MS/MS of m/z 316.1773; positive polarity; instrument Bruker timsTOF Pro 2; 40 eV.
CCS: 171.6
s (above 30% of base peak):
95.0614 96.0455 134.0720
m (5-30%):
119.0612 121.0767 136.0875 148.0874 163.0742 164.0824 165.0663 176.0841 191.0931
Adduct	[M+H]+
Neutral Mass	315.1695
Fragments	134.0720 C7H8N3+, 96.0455 C5H6NO+, 95.0614 C5H7N2+
Formula	C16H21N5O2
Rdbe	9
Groups	lactam, secondary amine, pyrazole
Smiles	Cc1cc(CNC2CC(=O)N(C3CC3)C2c2ccnn2C)on1
